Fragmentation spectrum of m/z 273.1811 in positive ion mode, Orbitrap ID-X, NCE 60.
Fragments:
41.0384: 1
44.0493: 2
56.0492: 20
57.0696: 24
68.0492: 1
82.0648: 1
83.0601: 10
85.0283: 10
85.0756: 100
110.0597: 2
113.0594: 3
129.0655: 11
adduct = [M+H]+
formula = C13H24N2O4
groups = ester, secondary amine, carbamate, piperazine
smiles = CCOC(=O)CC1CN(C(=O)OC(C)(C)C)CCN1
